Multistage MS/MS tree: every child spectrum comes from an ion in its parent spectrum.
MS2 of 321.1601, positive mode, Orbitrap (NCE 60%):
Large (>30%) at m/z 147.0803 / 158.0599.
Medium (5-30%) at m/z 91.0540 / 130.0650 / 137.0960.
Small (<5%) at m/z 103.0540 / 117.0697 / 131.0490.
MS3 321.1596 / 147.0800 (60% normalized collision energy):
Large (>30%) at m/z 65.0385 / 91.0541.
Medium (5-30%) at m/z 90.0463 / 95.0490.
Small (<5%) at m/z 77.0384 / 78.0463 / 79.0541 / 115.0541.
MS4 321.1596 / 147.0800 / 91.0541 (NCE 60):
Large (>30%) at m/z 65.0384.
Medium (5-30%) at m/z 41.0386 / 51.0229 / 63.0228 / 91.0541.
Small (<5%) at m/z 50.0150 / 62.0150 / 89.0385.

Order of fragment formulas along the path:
C20H21N2O2+, minus C10H10N2O gives C10H11O+, minus C3H4O gives C7H7+
1. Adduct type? [M+H]+
2. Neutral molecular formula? C20H20N2O2
3. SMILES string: CCCc1ccc(C(=O)NCc2ccc(-c3ccoc3)nc2)cc1
